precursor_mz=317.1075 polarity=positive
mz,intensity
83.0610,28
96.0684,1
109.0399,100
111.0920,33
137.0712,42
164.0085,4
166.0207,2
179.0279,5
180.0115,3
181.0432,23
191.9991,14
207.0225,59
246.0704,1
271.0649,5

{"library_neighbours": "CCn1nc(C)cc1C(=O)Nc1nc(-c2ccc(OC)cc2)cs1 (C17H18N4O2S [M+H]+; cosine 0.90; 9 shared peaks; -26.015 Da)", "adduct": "[M+H]+", "candidate_formulas": "C13H21N2O3PS (-2.6 ppm), C15H16N4O2S (+2.6 ppm), C11H21FO7S (+3.2 ppm), C12H14F2N4O4 (+6.0 ppm); 60 CHNOPSFCl formulas within 10 ppm", "formula": "C15H16N4O2S", "fragments": "207.0225 C9H7N2O2S+, 137.0712 C7H9N2O+, 109.0399 C5H5N2O+", "smiles": "CCn1nc(C)cc1C(=O)Nc1nc2ccc(OC)cc2s1", "instrument": "Bruker timsTOF Pro 2", "collision_energy": "40 eV", "ccs": "177.5"}
